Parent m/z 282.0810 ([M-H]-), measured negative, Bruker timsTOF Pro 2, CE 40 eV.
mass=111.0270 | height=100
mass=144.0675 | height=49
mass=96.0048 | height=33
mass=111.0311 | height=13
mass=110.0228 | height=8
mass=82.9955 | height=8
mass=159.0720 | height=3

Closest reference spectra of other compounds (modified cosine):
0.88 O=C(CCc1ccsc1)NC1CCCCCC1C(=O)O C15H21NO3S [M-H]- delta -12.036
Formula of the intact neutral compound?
C13H17NO4S
Annotation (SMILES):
CC(C(=O)N1CCOC(CC(=O)O)C1)c1cccs1
